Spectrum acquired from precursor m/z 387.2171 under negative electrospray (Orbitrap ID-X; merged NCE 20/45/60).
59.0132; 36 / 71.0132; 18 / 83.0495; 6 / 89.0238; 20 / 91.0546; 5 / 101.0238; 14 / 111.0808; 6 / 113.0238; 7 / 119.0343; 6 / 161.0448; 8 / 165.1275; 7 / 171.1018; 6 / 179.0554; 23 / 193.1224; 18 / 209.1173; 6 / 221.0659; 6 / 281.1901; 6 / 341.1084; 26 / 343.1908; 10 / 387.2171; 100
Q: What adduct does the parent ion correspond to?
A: [M-H]-
Q: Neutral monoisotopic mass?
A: 388.2250
Q: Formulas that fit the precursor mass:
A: C18H33ClN4O3 (+0.7 ppm), C11H33ClN10OS (-1.1 ppm), C23H32O5 (-1.5 ppm), C16H29FN6O4 (+2.4 ppm), C18H35F3O3S (-3.9 ppm); 29 CHNOPSFCl formulas within 5 ppm
Q: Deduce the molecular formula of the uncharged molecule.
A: C23H32O5
Q: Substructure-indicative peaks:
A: 59.0132 = acetate or sugar cross-ring ion
Q: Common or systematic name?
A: Bimatoprost Acid
Q: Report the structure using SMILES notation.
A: O=C(O)CCCC=CCC1C(O)CC(O)C1C=CC(O)CCc1ccccc1
